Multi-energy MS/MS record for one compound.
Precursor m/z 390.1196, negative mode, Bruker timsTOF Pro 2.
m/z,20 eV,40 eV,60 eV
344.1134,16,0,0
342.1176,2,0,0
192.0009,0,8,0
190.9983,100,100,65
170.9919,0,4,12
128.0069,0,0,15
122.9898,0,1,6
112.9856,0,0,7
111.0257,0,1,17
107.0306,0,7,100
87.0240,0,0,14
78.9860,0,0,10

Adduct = [M+HCOO]-
Fragments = 344.1134 C16H20F2NO3S-, 190.9983 C7H5F2O2S-, 170.9919 C7H4FO2S-
Formula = C16H21F2NO3S
Smiles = CS(=O)(=O)c1ccc(F)c(C(=O)NC2CCCCCCC2)c1F
